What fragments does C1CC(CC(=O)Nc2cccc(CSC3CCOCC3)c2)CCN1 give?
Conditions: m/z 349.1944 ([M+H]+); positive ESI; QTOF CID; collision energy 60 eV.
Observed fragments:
1) 82.0656,1000
2) 126.0920,84
3) 83.0496,79
4) 80.0500,77
5) 106.0657,55
6) 108.0813,28
7) 67.0418,25
8) 132.0452,25
